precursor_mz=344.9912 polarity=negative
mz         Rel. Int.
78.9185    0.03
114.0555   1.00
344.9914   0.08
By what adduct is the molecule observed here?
[M-H]-
State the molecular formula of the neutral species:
C12H15BrN2O3S
Assign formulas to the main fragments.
114.0555 C5H8NO2-, 78.9185 Br-
List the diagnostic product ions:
78.9185 = bromide
double_bond_equivalents:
6
Putative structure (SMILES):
O=C(NCCc1sccc1Br)NC1CC(C(=O)O)C1
Identified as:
(1s,3s)-3-({[2-(3-bromothiophen-2-yl)ethyl]carbamoyl}amino)cyclobutane-1-carboxylic acid
Instrument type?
Bruker timsTOF Pro 2
Energy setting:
20 eV
CCS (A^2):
191.8
